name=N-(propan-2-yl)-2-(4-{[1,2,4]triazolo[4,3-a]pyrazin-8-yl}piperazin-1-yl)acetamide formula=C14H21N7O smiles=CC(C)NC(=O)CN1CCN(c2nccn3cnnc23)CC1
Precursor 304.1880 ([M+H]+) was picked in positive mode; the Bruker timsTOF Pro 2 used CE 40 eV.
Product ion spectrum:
217.1202 153 C10H13N6+
188.0937 641 C9H10N5+
174.0782 28 C8H8N5+
162.0779 999 C7H8N5+
136.0633 72 C5H6N5+
135.0671 160
121.0516 76 C5H5N4+
82.0659 82 C5H8N+
